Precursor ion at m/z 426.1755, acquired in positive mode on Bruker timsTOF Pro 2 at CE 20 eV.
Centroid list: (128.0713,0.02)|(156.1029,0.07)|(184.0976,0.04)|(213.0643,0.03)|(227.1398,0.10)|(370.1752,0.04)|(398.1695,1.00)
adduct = [M+H]+
formula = C19H22F3N5O3
rdbe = 10
smiles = CCOC(=O)C1CCN(C(=O)C(C)n2nnc(-c3cccc(C(F)(F)F)c3)n2)CC1
